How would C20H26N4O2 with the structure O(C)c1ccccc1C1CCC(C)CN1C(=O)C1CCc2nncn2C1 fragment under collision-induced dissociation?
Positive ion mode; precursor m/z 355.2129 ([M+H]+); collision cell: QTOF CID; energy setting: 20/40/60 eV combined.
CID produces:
+++ (>30%)	355.2141 [C20H27N4O2+]
++ (5-30%)	91.0547 [C7H7+] 121.0651 [C8H9O+] 122.0715 [C6H8N3+] 147.0808 [C10H11O+] 150.0666 [C7H8N3O+] 218.1542 [C14H20NO+]
+ (<5%)	98.0969 [C6H12N+] 189.1269 [C13H17O+] 247.1558 [C13H19N4O+]
CCS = 185.9
